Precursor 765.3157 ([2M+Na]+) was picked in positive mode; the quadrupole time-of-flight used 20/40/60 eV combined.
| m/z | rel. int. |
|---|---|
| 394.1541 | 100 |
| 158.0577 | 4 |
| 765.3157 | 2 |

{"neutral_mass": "371.1645", "formula": "C20H22FN3O3", "fragments": "394.1541 C20H22FN3NaO3+; 158.0577 C8H9NNaO+", "groups": "amide; lactam; benzene ring; pyridine; aryl fluoride", "smiles": "Cc1cc(C)c(CNC(=O)C2CC(=O)N(c3ccc(C)c(F)c3)C2)c(=O)[nH]1"}
